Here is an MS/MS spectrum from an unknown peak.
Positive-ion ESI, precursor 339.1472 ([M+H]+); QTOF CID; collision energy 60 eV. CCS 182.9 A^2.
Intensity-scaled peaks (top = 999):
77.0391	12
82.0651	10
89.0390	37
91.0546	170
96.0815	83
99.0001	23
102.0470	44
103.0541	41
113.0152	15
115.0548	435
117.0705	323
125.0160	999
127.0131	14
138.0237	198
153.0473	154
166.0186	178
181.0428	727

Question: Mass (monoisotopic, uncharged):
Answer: 338.1397
Question: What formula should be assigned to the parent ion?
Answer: C17H24ClN2O3+
Question: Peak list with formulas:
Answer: 181.0428 C10H10ClO+; 166.0186 C9H7ClO+; 153.0473 C9H10Cl+; 138.0237 C8H7Cl+; 125.0160 C7H6Cl+; 117.0705 C9H9+; 115.0548 C9H7+; 91.0546 C7H7+
Question: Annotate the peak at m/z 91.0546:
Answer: C7H7+
Question: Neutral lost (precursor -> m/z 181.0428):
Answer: C7H14N2O2
Question: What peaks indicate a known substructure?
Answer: 125.0160 = chlorobenzyl; 91.0546 = benzyl/tropylium
Question: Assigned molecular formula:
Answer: C17H23ClN2O3
Question: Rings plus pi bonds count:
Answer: 7
Question: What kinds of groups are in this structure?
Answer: amide; alcohol; benzene ring; piperidine; aryl chloride
Question: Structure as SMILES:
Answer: CC(C)c1ccc(C(=O)N2CCCC(O)(CC(N)=O)C2)cc1Cl
